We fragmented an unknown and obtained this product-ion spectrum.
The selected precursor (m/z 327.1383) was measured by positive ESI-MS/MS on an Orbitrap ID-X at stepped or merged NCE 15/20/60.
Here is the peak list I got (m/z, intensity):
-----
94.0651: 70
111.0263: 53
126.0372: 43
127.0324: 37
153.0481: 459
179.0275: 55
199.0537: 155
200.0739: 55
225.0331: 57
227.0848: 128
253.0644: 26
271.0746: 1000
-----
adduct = [M+H]+
formula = C15H22N2O4S
groups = ester; carbamate; thiazole
smiles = CCOC(=O)C1CCc2nc(NC(=O)OC(C)(C)C)sc2C1
